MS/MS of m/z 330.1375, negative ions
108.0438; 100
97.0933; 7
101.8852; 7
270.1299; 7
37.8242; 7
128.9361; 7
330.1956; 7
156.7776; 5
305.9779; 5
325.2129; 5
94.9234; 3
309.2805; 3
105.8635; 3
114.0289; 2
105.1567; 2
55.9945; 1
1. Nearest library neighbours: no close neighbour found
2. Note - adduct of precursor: [M-H]-
3. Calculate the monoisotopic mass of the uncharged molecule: 331.1445
4. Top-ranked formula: C16H18FN5O2
5. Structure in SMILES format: Cc1nnc2n1CC(C(N)=O)N(C(=O)CCc1ccc(F)cc1)C2
6. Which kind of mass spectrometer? Bruker timsTOF Pro 2
7. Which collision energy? 40 eV
8. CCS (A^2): 185.4
